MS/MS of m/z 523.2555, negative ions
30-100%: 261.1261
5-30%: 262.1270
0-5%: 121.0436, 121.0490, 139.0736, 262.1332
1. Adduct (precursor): [2M-H]-
2. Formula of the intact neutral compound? C14H18N2O3
3. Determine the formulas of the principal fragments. 261.1261 C14H17N2O3-
4. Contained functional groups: carboxylic acid, amide, pyridine
5. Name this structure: 2-(pyridine-4-amido)cycloheptane-1-carboxylic acid
6. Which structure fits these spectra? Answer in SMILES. O=C(NC1CCCCCC1C(=O)O)c1ccncc1
7. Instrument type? Bruker timsTOF Pro 2
8. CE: 40 eV
9. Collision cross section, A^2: 224.8
